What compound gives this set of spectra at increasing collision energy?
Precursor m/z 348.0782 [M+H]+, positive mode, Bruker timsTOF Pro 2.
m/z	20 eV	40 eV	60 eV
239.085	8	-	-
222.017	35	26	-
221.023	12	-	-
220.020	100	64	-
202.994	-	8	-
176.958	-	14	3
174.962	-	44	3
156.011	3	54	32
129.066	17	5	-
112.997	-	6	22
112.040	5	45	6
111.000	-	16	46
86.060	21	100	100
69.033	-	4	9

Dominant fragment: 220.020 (C8H11ClNO2S+) at low energy, 86.060 (C4H8NO+) at high energy.
What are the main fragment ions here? 220.020 C8H11ClNO2S+; 174.962 C6H4ClO2S+; 129.066 C5H9N2O2+; 112.040 C5H6NO2+; 111.000 C6H4Cl+; 86.060 C4H8NO+
Which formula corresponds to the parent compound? C13H18ClN3O4S
Which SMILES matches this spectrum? NC(=O)CCCNC(=O)NCCS(=O)(=O)c1ccc(Cl)cc1
